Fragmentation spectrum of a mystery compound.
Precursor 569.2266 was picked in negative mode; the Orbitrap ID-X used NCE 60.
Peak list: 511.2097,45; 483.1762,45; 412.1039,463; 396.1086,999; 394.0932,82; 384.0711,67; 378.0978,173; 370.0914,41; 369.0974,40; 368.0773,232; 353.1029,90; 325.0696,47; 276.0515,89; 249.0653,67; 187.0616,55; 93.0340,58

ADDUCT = [M-H]-
NEUTRAL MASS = 570.2339
PRECURSOR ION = C29H29N8O5-
FRAGMENTS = 353.1029 C21H13N4O2-; 276.0515 C14H6N5O2-; 93.0340 C6H5O-
FORMULA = C29H30N8O5
RDBE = 19
GROUPS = amide; tertiary amine; benzene ring; pyridine; morpholine; imidazole
SMILES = CCn1c(-c2nonc2N)nc2cnc(Oc3cccc(NC(=O)c4ccc(OCCN5CCOCC5)cc4)c3)cc21
